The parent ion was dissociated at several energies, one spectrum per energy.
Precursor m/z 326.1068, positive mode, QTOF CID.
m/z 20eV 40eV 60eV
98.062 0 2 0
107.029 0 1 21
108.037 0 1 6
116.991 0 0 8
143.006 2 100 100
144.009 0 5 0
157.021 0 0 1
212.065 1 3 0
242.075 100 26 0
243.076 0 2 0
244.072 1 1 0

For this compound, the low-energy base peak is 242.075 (C12H14ClFNO+) and the high-energy base peak is 143.006 (C7H5ClF+).
adduct	[M+H]+
fragments	242.075 C12H14ClFNO+; 143.006 C7H5ClF+; 107.029 C7H4F+
formula	C15H17ClFN3O2
name	(2R,3S)-4-[(3-chloro-2-fluorophenyl)methyl]-2-methyl-3-(3-methyl-1,2,4-oxadiazol-5-yl)morpholine
smiles	Cc1noc(C2C(C)OCCN2Cc2cccc(Cl)c2F)n1
